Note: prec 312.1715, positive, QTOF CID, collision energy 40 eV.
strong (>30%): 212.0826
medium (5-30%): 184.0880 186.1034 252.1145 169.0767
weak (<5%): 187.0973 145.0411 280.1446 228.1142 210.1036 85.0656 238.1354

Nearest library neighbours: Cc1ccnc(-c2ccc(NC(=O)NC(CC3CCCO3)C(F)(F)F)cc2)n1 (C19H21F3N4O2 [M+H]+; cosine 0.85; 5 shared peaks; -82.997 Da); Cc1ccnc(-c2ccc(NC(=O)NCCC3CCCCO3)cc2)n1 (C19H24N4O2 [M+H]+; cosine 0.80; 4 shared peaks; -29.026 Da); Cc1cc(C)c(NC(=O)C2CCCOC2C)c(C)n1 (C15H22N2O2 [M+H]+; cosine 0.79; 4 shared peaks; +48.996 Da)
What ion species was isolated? [M+H]+
Monoisotopic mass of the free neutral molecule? 311.1634
Candidate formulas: C18H21N3O2 (+2.7 ppm), C11H18FN9O (+7.7 ppm), C15H22F5N (-9.7 ppm), C12H26ClN3O4 (+9.8 ppm); 25 CHNOPSFCl formulas within 10 ppm
MolecularFormula: C18H21N3O2
Assigned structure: COC1(CC(=O)Nc2ccc(-c3nccc(C)n3)cc2)CCC1
